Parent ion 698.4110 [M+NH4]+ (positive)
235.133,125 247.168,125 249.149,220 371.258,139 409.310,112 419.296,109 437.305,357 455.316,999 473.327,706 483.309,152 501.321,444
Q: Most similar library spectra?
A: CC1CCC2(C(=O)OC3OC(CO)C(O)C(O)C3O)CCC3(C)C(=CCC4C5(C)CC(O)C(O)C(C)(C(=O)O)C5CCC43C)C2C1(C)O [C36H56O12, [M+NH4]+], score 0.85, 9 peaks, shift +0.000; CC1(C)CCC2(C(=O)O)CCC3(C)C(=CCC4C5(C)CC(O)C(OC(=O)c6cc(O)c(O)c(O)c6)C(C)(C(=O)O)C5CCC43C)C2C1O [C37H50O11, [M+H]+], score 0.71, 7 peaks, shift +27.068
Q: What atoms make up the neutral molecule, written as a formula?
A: C36H56O12
Q: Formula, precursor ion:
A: C36H60NO12+
Q: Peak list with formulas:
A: 501.321 C30H45O6+, 483.309 C30H43O5+, 473.327 C29H45O5+, 455.316 C29H43O4+, 437.305 C29H41O3+, 371.258 C24H35O3+, 249.149 C15H21O3+, 235.133 C14H19O3+
Q: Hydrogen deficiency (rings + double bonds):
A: 9
Q: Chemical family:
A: Triterpenoids
Q: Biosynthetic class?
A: Terpenoids > Triterpenoids
Q: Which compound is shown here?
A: Bartogenic acid 28-O-b-D-glucopyranosyl
Q: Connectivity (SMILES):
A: OC1C(O)C(CO)OC(OC(=O)C23CCC(C)(C)C(O)C2C2=CCC4C5(C)CC(O)C(O)C(C)(C(=O)O)C5CCC4(C)C2(C)CC3)C1O
Q: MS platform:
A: Orbitrap ID-X
Q: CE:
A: 20% (normalized)
